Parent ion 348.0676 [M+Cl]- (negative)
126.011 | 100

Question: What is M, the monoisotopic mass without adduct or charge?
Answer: 313.0982
Question: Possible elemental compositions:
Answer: C17H16ClN3O (0.0 ppm), C9H17ClF5N3O (+0.5 ppm), C10H15F4N5S (-0.7 ppm), C7H14ClF2N9O (+1.3 ppm), C15H12FN5O2 (+2.2 ppm); 22 CHNOPSFCl formulas within 5 ppm
Question: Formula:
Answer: C17H16ClN3O
Question: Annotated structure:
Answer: N(C(=O)N(CCC#N)Cc1ccccc1)c1ccc(Cl)cc1
Question: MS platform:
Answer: Orbitrap ID-X
Question: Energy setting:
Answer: NCE 60%
